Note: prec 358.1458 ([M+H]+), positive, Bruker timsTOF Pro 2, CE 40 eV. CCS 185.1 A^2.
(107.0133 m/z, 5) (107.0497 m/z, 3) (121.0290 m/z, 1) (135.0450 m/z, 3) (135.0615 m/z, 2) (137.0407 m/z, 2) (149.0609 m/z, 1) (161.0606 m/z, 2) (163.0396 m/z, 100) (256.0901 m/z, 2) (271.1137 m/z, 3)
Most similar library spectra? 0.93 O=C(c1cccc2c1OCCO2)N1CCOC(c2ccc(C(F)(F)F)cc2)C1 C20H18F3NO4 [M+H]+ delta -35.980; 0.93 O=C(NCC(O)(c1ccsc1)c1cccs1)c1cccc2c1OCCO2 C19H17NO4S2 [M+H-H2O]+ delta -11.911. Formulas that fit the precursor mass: C20H20FNO4 (+2.5 ppm), C12H24FN3O6S (+4.3 ppm), C10H24N5O7P (-7.9 ppm), C10H24FN7O2S2 (-8.9 ppm), C9H21F5N5O2P (+9.0 ppm); 69 CHNOPSFCl formulas within 10 ppm. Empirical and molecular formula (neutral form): C20H20FNO4. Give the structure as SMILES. Cc1cc(C2CN(C(=O)c3cccc4c3OCCO4)CCO2)ccc1F. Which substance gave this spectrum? 4-(2,3-dihydro-1,4-benzodioxine-5-carbonyl)-2-(4-fluoro-3-methylphenyl)morpholine.
